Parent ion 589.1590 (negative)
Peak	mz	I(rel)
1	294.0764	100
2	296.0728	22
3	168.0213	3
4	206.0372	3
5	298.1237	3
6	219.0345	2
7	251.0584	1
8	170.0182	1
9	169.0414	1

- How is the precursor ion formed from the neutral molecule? [2M-H]-
- Formula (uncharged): C12H14ClN5O2
- Formula, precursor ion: C24H27Cl2N10O4-
- Identify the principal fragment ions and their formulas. 294.0764 C12H13ClN5O2-, 206.0372 C11H9ClNO-, 168.0213 C8H7ClNO-
- Unsaturation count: 8
- Compound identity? 3-chloro-N-[2-methoxy-1-(1H-1,2,3,4-tetrazol-5-yl)ethyl]-4-methylbenzamide
- Structure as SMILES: COCC(NC(=O)c1ccc(C)c(Cl)c1)c1nnn[nH]1
- Instrument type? Bruker timsTOF Pro 2
- CE: 40 eV
- Collision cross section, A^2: 282.8
